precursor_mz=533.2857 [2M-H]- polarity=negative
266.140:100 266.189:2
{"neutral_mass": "267.1471", "formula": "C14H21NO4", "fragments": "266.140 C14H20NO4-", "instrument": "Bruker timsTOF Pro 2", "collision_energy": "20 eV", "ccs": "227.2"}
